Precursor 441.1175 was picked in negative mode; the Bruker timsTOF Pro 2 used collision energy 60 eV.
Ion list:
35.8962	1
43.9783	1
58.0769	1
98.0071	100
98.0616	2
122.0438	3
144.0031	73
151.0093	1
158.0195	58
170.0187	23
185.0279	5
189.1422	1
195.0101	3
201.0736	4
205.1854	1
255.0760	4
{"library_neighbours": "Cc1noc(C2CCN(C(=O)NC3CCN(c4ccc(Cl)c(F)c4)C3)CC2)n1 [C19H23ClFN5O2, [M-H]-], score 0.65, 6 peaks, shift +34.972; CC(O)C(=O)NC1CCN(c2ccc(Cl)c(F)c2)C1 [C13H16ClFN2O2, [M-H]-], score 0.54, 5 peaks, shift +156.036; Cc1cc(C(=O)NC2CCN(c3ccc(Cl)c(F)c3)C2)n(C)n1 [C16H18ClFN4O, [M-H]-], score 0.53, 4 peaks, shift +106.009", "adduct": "[M+HCOO]-", "formula": "C18H22ClFN4OS", "rdbe": "9", "groups": "aniline nitrogen, urea, benzene ring, pyrrolidine, thiazole, aryl fluoride, aryl chloride", "name": "1-[1-(4-chloro-3-fluorophenyl)pyrrolidin-3-yl]-3-[2-(5-methyl-1,3-thiazol-2-yl)propan-2-yl]urea", "smiles": "Cc1cnc(C(C)(C)NC(=O)NC2CCN(c3ccc(Cl)c(F)c3)C2)s1"}
